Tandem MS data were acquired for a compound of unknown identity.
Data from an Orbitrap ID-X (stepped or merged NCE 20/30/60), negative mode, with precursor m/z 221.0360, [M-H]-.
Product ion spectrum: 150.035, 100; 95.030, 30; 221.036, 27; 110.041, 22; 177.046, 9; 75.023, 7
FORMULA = C10H7FN2O3
SMILES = O=C(O)c1nn(-c2cccc(F)c2)cc1O
